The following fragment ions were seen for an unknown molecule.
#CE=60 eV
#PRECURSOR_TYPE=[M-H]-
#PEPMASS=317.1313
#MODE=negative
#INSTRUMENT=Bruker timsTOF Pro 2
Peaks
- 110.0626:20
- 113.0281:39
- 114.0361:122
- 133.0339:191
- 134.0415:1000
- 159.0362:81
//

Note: [M-H]- assumed; M = 317.1313 + 1.0073 = 318.1386 Da.
There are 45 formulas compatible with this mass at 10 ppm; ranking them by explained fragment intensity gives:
C17H19FN2O3 +1.9 ppm, 100%
C17H22N2O2S -5.1 ppm, 100%
C15H16F2N6 -5.9 ppm, 99%
C14H20F2N2O4 -1.7 ppm, 94%
Both C17H19FN2O3 and C17H22N2O2S account for the product ions equally. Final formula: C17H19FN2O3 (+1.9 ppm, RDBE 9).
Subformula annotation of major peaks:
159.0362 C9H4FN2-, loss of C8H14O3
134.0415 C8H5FN-, loss of C9H13NO3
133.0339 C8H4FN-, loss of C9H14NO3
ID: CCOC(=O)CC1CCCN1C(=O)c1c[nH]c2cc(F)ccc12  FORMULA: C17H19FN2O3
